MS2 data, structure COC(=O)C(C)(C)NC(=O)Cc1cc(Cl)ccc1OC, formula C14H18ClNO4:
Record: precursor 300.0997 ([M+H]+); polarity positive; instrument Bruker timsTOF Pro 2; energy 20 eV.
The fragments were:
DOMINANT: 118.0872, 155.0267. INTERMEDIATE: 240.0789. MINOR: 101.0605, 268.0745, 300.0992.
Collision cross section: 168.5
